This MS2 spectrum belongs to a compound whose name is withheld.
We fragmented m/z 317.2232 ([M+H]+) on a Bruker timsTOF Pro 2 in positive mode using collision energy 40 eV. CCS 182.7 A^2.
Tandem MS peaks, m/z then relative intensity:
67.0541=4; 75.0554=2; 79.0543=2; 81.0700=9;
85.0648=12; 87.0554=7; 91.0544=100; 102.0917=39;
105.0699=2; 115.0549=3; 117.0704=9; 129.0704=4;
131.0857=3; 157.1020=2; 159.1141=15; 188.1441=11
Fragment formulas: 159.1141 C7H15N2O2+; 102.0917 C5H12NO+; 91.0544 C7H7+. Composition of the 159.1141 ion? C7H15N2O2+. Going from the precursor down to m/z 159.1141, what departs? C12H14. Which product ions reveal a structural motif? 91.0544 = benzyl/tropylium. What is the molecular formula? C19H28N2O2. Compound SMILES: O=C(CNC1CCCC1Cc1ccccc1)NC1CCOCC1.
